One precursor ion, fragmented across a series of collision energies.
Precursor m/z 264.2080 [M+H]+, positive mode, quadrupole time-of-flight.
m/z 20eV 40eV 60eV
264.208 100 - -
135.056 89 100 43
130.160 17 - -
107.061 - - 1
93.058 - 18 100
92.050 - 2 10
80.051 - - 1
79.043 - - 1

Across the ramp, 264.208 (C15H26N3O+) is the base peak at the low end and 93.058 (C6H7N+) at the high end.
fragments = 135.056 C7H7N2O+; 130.160 C8H20N+; 93.058 C6H7N+; 92.050 C6H6N+
formula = C15H25N3O
smiles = C(=O)(NCc1cccnc1)N(CC(C)C)CC(C)C
name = 3,3-bis(2-methylpropyl)-1-[(pyridin-3-yl)methyl]urea
